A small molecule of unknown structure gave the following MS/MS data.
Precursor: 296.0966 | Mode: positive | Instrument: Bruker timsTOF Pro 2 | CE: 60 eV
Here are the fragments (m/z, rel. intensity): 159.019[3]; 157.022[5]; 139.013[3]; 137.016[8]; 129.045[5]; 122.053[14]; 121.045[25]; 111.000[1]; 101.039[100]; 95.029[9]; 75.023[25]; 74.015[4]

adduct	[M+H]+
formula	C14H15ClFN3O
smiles	c1cc(F)cc(Cl)c1C(C)NCc1noc(C2CC2)n1
